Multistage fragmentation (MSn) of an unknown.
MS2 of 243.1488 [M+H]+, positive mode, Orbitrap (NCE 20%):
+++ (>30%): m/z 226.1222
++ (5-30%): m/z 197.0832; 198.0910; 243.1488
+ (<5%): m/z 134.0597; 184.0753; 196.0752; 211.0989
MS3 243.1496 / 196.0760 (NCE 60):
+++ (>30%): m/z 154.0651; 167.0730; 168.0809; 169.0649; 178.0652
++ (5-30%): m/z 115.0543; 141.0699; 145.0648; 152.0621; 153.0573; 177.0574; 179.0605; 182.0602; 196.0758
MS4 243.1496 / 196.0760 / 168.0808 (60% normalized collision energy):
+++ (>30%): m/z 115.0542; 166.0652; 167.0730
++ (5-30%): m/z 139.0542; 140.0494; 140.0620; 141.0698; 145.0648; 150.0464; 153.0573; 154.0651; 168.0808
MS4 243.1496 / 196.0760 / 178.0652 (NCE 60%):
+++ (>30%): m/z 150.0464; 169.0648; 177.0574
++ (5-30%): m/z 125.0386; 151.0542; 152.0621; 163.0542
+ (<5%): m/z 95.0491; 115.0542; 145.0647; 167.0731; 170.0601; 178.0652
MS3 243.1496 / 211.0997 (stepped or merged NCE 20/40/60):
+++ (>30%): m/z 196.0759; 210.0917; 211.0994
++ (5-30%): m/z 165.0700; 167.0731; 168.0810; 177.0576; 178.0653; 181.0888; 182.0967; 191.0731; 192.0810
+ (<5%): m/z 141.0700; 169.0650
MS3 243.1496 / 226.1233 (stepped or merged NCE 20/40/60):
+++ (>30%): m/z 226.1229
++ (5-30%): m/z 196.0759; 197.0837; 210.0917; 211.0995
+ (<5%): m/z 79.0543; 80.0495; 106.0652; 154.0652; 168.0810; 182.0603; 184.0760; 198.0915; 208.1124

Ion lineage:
C15H19N2O+, minus C2H9N gives C13H10NO+, minus CO gives C12H10N+
C15H19N2O+, minus C2H9N gives C13H10NO+, minus H2O gives C13H8N+
C15H19N2O+, minus CH6N gives C14H13NO+
C15H19N2O+, minus H3N gives C15H16NO+
Question: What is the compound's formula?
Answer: C15H18N2O
Question: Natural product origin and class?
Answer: Alkaloids > Pseudoalkaloids
Question: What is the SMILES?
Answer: CC=C1C2C=C(C)CC1(N)c1ccc(=O)[nH]c1C2
Question: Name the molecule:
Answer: Huperzine A
Question: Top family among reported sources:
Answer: Lycopodiaceae
